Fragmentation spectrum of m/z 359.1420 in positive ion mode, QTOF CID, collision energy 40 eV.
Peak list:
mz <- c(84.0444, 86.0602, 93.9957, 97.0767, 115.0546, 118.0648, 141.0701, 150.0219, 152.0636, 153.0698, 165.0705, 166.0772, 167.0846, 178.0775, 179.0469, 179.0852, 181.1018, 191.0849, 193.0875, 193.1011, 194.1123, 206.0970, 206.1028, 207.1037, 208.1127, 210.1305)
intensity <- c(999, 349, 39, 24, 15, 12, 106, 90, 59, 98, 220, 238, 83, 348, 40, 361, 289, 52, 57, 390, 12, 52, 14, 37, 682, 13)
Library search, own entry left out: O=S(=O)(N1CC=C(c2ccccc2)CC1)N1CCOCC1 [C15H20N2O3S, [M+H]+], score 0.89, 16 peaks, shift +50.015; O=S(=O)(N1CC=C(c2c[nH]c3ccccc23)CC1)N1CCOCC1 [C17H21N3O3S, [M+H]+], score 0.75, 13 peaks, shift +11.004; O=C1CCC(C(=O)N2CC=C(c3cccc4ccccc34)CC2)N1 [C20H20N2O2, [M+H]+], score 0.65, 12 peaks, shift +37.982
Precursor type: [M+H]+
What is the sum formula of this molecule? C19H22N2O3S
For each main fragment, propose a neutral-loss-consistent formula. 208.1127 C15H14N+, 193.1011 C15H13+, 179.0852 C6H15N2O2S+, 86.0602 C4H8NO+, 84.0444 C4H6NO+
How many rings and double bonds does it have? 10
2D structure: c1(C2=CCN(S(=O)(=O)N3CCOCC3)CC2)cccc2ccccc12
